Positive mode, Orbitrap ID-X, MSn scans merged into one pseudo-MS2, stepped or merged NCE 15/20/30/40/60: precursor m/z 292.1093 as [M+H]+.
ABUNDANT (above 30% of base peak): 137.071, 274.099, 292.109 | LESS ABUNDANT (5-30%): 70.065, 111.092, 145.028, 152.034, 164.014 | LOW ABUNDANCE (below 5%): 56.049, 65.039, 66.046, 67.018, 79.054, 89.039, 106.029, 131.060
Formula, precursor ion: C14H15FN3O3+. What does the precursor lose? H2O (water) to 274.099. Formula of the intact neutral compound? C14H14FN3O3. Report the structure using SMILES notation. Cc1nn(C)c(C)c1C(=O)Nc1ccc(F)c(C(=O)O)c1.
